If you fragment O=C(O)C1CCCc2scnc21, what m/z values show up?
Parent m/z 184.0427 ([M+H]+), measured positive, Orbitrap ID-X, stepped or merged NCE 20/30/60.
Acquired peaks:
**>30%** 111.0266 [C6H7S+]	138.0371 [C7H8NS+]
**5-30%** 67.0543 [C5H7+]	95.0494	104.0498	184.0427 [C8H10NO2S+]
**<5%** 77.0387	94.0654
